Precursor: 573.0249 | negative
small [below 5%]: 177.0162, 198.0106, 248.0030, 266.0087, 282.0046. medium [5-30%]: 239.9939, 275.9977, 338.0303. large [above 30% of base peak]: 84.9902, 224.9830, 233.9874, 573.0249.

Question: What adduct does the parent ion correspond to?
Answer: [M-H]-
Question: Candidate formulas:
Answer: C22H15ClN6O9S (+2.1 ppm), C24H19Cl2F3N2O5S (-3.8 ppm), C16H16ClN10O8PS (+3.9 ppm), C28H14Cl2F2N6S (-4.2 ppm); 477 CHNOPSFCl formulas within 5 ppm
Question: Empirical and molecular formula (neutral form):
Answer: C24H19Cl2F3N2O5S
Question: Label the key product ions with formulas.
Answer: 282.0046 C12H6F2NO3S-; 84.9902 CF3O-
Question: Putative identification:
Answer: Anticancer agent 7
Question: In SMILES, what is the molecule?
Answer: O=S(=O)(NC1COCC(n2c3ccc(Cl)cc3c3cc(Cl)ccc32)C1O)c1ccc(OC(F)(F)F)cc1
Question: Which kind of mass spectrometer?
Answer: Orbitrap ID-X
Question: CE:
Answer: NCE 20/45/60 merged
